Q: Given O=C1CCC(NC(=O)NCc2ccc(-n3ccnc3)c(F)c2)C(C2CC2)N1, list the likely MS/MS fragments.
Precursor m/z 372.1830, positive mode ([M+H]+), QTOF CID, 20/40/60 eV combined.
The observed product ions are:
above 30% of base peak: 218.0728, 372.1836. 5-30%: 110.0966, 138.0917, 148.0562, 175.0672, 176.0746, 192.0933. below 5%: 84.0444, 93.0700, 95.0858, 155.1183.
CCS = 185.3
